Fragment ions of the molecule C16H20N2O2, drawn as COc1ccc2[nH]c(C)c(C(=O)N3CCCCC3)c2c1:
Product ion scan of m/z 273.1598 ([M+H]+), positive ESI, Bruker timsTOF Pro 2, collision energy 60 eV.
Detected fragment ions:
89.0387=10.3 90.0466=22.2 116.0496=7.1 117.0576=87.7 145.0526=100.0 160.0761=11.0 173.0476=51.1 188.0710=14.9
